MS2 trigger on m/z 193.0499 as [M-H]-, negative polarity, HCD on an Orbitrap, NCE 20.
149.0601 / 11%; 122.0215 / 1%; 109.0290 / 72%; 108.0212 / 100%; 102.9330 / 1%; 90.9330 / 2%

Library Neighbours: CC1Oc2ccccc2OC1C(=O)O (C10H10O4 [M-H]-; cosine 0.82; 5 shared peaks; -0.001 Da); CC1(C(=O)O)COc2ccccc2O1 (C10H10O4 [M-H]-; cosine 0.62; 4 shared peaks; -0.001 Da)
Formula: C10H10O4
Fragments: 149.0601 C9H9O2-; 109.0290 C6H5O2-; 108.0212 C6H4O2-
Rdbe: 6
Smiles: O=C(O)CC1COc2ccccc2O1
